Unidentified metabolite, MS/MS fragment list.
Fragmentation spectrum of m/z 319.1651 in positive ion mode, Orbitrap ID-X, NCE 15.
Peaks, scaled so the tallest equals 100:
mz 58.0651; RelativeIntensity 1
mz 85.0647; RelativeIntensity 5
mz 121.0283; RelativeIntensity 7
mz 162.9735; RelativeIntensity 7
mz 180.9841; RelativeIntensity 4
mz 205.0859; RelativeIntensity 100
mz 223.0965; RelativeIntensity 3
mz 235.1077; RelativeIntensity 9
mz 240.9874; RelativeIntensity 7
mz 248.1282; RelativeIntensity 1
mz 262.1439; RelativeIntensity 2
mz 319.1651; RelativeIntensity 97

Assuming [M+H]+, subtracting the adduct gives 319.1651 - 1.0073 = 318.1578 Da for the neutral.
18 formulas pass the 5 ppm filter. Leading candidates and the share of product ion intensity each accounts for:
C15H24F2N2OS +0.3 ppm, 82%
C17H22N2O4 -0.4 ppm, 87%
C11H23N6O3P +2.8 ppm, 85%
C10H19FN8O3 +4.4 ppm, 85%
C17H22N2O4 explains the most fragment signal, so it is taken as the formula (-0.4 ppm, 8 rings plus double bonds).
Explained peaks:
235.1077 C12H15N2O3+, loss of C5H8O
205.0859 C12H13O3+, loss of C5H10N2O
121.0283 C7H5O2+, loss of C10H18N2O2
85.0647 C5H9O+, loss of C12H14N2O3
Annotation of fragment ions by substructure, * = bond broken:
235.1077 *Oc1cccc(C(=O)N2CCN(C)C(=O)C2)c1
205.0859 *C(=O)c1cccc(OCC2CCCO2)c1
121.0283 *Oc1cccc(C(*)=O)c1
85.0647 *CC1CCCO1
So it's CN1CCN(C(=O)c2cccc(OCC3CCCO3)c2)CC1=O, which fits C17H22N2O4.
